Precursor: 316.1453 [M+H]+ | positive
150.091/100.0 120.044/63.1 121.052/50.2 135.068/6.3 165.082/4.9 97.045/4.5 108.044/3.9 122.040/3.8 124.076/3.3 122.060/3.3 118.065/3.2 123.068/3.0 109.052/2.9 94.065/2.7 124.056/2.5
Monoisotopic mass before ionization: 315.1383. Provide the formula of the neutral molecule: C17H18FN3O2. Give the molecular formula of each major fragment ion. 165.082 C9H10FN2+, 150.091 C9H12NO+, 135.068 C8H9NO+, 122.040 C7H5FN+, 121.052 C7H7NO+, 120.044 C7H6NO+, 108.044 C6H6NO+, 97.045 C6H6F+. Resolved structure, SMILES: C(C)(Nc1ccccc1OC)C(=O)NN=Cc1ccc(F)cc1. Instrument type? Orbitrap ID-X. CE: NCE 60.
